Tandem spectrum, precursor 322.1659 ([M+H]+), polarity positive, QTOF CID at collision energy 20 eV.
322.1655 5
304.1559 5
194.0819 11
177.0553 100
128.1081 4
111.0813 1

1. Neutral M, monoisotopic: 321.1576
2. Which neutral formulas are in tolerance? C17H23NO5 (+3.1 ppm), C16H24N3O2P (-6.2 ppm), C10H20FN7O4 (+7.9 ppm), C8H22F3N7OS (+8.6 ppm); 25 CHNOPSFCl formulas within 10 ppm
3. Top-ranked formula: C17H23NO5
4. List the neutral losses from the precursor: H2O (water) to 304.1559
5. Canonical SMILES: CC(C)C(C)(CC(=O)O)NC(=O)c1ccc2c(c1)OCCCO2
